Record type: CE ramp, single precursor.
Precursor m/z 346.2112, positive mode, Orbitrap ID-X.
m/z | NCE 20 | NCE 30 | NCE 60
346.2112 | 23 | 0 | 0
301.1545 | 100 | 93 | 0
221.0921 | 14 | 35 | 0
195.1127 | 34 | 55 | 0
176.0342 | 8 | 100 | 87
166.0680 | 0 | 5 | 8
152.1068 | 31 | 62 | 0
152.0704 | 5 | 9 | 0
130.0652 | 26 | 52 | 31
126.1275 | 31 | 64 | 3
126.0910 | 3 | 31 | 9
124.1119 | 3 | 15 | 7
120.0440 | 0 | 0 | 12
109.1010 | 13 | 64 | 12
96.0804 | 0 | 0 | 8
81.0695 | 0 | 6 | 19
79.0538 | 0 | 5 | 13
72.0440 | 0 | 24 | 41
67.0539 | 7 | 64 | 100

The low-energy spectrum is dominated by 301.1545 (C17H21N2O3+), the high-energy spectrum by 67.0539 (C5H7+).
Q: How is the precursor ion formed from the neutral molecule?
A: [M+H]+
Q: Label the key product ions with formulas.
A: 301.1545 C17H21N2O3+; 221.0921 C11H13N2O3+; 195.1127 C10H15N2O2+; 176.0342 C9H6NO3+; 152.1068 C9H14NO+; 130.0652 C9H8N+; 126.1275 C8H16N+; 126.0910 C7H12NO+
Q: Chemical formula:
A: C19H27N3O3
Q: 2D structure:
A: COc1ccc(C(=O)N(C)C)cc1NC(=O)N1CCCC1C1CCC1
